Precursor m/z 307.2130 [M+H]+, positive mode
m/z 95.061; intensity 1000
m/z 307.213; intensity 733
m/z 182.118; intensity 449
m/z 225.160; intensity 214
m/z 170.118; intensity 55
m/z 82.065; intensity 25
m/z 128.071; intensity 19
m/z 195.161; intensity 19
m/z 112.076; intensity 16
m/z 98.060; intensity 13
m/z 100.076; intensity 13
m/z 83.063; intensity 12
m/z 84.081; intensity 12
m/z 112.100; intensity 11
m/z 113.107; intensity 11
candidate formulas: C16H26N4O2 (+0.5 ppm), C11H27ClN8 (+3.3 ppm), C15H30O6 (+4.8 ppm), C9H23FN10O (+5.5 ppm), C16H31FO2S (+9.3 ppm); 12 CHNOPSFCl formulas within 10 ppm
formula: C16H26N4O2
smiles: C=CCCOCC(=O)N1CCCN(Cc2nccn2C)CC1
name: 2-(but-3-en-1-yloxy)-1-{4-[(1-methyl-1H-imidazol-2-yl)methyl]-1,4-diazepan-1-yl}ethan-1-one
instrument: Bruker timsTOF Pro 2
collision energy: stepped 20/40/60 eV
ccs: 169.8
